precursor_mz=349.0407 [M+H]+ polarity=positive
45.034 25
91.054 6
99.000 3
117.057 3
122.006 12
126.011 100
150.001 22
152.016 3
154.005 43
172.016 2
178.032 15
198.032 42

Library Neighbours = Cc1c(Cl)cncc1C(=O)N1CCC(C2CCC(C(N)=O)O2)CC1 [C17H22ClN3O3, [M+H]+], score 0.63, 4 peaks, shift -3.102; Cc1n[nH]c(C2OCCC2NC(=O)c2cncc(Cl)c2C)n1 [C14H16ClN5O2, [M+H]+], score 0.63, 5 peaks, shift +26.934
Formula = C16H13ClN2O3S
Precursor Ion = C16H14ClN2O3S+
Fragments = 198.032 C9H9ClNO2+, 178.032 C9H8NOS+, 154.005 C7H5ClNO+, 152.016 C7H6NOS+, 150.001 C7H4NOS+, 126.011 C6H5ClN+, 122.006 C6H4NS+, 45.034 C2H5O+
Rdbe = 11
Smiles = O=C(Nc1ccc(Cl)cc1)OCCSc1nc2ccccc2o1
Instrument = Orbitrap ID-X
Collision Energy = NCE 60%
